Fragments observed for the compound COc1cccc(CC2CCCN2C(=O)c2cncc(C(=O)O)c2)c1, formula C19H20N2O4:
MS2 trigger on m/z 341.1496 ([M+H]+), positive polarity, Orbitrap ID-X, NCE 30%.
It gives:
mz = 121.0647; intensity = 159; label = C8H9O+ | mz = 147.0804; intensity = 54; label = C10H11O+ | mz = 150.0185; intensity = 623; label = C7H4NO3+ | mz = 152.0342; intensity = 95; label = C7H6NO3+ | mz = 173.0961; intensity = 53; label = C12H13O+ | mz = 175.1117; intensity = 999; label = C12H15O+ | mz = 190.1226; intensity = 213; label = C12H16NO+ | mz = 219.0765; intensity = 221; label = C11H11N2O3+ | mz = 341.1491; intensity = 54; label = C19H21N2O4+
